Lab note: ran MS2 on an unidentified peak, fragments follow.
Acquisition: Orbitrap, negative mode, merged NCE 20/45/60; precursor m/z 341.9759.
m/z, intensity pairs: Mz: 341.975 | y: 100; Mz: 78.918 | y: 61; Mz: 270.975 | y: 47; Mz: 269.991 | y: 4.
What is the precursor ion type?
[M-H]-
Calc. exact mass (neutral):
342.9844
Which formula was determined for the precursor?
C16H9BrNO3-
For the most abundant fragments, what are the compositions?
270.975 C14H8BrO-, 269.991 C14H9BrN-, 78.918 Br-
Label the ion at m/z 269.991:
C14H9BrN-
From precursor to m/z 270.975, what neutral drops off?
C2HNO2
Which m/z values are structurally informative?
78.918 = bromide
Elemental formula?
C16H10BrNO3
Rings/DBs:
12
Substructures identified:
imide; benzene ring; aryl bromide
Deduced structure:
O=C1NC(=O)C(c2ccc(-c3ccc(Br)cc3)cc2)=C1O
